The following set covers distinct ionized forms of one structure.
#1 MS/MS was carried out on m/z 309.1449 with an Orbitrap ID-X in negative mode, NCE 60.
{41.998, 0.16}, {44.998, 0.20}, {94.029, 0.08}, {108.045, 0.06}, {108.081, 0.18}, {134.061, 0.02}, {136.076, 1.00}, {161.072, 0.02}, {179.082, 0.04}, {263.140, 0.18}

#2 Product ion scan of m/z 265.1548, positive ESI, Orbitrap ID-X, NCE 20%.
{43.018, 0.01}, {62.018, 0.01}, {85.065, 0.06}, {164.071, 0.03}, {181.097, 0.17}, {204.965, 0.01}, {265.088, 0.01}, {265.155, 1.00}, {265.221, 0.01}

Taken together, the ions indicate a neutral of 264.1467 from 309.1449 as [M+HCOO]-, 264.1475 from 265.1548 as [M+H]+.
{"formula": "C14H20N2O3", "fragments": "from the [M+H]+ precursor, 181.097 C9H13N2O2+; 164.071 C9H10NO2+; 85.065 C5H9O+", "smiles": "CC(C)c1cc(C(=O)NC2(C)CCOC2)cc(=O)[nH]1"}
